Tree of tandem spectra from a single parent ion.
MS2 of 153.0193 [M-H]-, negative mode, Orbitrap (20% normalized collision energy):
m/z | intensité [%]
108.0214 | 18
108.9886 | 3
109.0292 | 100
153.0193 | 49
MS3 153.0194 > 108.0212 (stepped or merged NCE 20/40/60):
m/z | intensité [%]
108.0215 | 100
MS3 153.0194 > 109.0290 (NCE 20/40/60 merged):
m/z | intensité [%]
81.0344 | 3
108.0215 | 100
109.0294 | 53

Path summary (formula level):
C7H5O4- -(CHO2)-> C6H4O2-
C7H5O4- -(CO2)-> C6H5O2-
Q: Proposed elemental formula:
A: C7H6O4
Q: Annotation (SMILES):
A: O=C(O)c1cc(O)ccc1O
Q: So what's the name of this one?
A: 2,5-DIHYDROXYBENZOIC ACID
Q: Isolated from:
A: Salvia officinalis, Vitis vinifera and others
